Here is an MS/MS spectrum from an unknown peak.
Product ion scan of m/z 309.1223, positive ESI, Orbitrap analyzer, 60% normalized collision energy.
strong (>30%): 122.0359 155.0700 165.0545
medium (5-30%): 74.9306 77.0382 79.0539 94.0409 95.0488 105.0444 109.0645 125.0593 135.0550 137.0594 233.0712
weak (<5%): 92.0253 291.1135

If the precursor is [M+H]+, then M = 309.1223 - 1.0073 = 308.1150 Da.
My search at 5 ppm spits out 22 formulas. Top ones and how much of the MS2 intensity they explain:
C10H20N4O5S -1.4 ppm, 76%
C8H14F2N8O3 -2.2 ppm, 95%
C18H16N2O3 -3.5 ppm, 95%
C9H18FN6O3P -3.8 ppm, 95%
Tied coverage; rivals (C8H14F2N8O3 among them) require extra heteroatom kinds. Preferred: C18H16N2O3, -3.5 ppm, RDBE 12.
Assigned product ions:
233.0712 C15H9N2O+, loss of C3H8O2
165.0545 C9H9O3+, loss of C9H8N2
125.0593 C7H9O2+, loss of C11H8N2O
122.0359 C7H6O2+, loss of C11H11N2O
95.0488 C6H7O+, loss of C12H10N2O2
Substructures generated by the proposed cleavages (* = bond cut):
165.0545 *C(=O)c1cc(OC)cc(OC)c1
With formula C18H16N2O3, the structure that explains the spectrum is COc1cc(OC)cc(C(=O)Nc2cccc3cccnc23)c1.
